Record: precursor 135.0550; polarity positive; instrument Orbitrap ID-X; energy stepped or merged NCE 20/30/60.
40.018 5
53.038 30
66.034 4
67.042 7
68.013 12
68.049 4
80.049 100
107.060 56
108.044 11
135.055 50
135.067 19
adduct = [M+H-H2O]+
candidate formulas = C7H8N2O2 (-1.9 ppm)
formula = C7H8N2O2
smiles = O=C(O)c1cn[nH]c1C1CC1
